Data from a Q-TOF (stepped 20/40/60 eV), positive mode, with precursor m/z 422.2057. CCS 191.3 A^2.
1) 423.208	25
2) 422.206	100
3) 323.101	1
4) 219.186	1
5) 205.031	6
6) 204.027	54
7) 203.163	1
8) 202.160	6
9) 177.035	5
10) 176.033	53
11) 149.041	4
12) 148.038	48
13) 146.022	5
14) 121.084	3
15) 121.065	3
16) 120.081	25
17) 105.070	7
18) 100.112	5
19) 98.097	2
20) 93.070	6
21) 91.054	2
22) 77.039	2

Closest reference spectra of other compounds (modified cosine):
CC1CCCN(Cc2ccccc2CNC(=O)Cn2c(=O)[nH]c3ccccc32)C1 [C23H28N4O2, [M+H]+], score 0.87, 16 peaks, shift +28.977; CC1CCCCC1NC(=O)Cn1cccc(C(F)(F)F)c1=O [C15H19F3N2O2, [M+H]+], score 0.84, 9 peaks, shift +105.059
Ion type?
[M+H]+
Uncharged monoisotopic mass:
421.1977
Deduce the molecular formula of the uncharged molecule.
C22H26F3N3O2
Which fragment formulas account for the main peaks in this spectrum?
204.027 C8H5F3NO2+; 176.033 C7H5F3NO+; 148.038 C6H5F3N+; 120.081 C8H10N+; 105.070 C8H9+
Resolved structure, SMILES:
CC1CCCN(Cc2ccccc2CNC(=O)Cn2cc(C(F)(F)F)ccc2=O)C1
